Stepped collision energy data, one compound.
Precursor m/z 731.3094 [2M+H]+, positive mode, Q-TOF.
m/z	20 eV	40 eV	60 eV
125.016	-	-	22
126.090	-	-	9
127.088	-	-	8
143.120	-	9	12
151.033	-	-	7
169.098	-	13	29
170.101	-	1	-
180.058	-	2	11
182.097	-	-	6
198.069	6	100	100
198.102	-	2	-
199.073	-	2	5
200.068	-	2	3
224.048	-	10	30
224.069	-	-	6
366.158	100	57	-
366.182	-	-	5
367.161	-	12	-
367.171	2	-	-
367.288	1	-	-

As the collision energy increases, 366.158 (C18H25ClN3O3+) gives way to 198.069 (C10H13ClNO+) as the dominant ion.
{"fragments": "366.158 C18H25ClN3O3+, 224.048 C11H11ClNO2+, 198.069 C10H13ClNO+, 180.058 C10H11ClN+, 169.098 C8H13N2O2+, 143.120 C7H15N2O+, 125.016 C7H6Cl+", "formula": "C18H24ClN3O3", "smiles": "CC(=O)N1CCC(NC(=O)N2CCC(O)C2c2ccc(Cl)cc2)CC1", "name": "rac-(2R,3R)-N-(1-acetylpiperidin-4-yl)-2-(4-chlorophenyl)-3-hydroxypyrrolidine-1-carboxamide"}
